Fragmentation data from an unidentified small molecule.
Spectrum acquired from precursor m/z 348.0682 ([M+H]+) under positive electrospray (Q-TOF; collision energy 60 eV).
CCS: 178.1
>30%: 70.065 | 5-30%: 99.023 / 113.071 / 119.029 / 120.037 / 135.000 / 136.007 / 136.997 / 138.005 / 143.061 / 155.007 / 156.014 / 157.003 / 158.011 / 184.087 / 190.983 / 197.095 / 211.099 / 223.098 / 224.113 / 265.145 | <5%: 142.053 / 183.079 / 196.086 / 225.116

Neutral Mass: 347.0604
Precursor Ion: C14H17Cl2FN3O2+
Fragments: 190.983 C8H6Cl2F+, 156.014 C8H6ClF+, 155.007 C8H5ClF+, 135.000 C8H4Cl+, 120.037 C8H5F+, 119.029 C8H4F+, 113.071 C5H9N2O+, 70.065 C4H8N+
Diagnostic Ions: 70.065 = pyrrolinium (proline/pyrrolidine immonium)
Formula: C14H16Cl2FN3O2
Rdbe: 7
Groups: amide, urea, benzene ring, pyrrolidine, aryl fluoride, aryl chloride
Smiles: CC(NC(=O)C1CCCN1C(N)=O)c1cc(Cl)cc(Cl)c1F
